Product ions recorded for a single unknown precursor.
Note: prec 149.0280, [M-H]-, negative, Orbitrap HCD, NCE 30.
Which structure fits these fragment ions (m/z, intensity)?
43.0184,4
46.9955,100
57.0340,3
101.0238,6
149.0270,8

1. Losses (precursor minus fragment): CH4S (methanethiol) to 101.0238
2. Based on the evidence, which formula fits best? C5H10O3S
3. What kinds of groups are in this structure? carboxylic acid, alcohol, thioether
4. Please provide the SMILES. CSCCC(O)C(=O)O
5. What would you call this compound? 2-Hydroxy-4-(methylthio)butyric acid
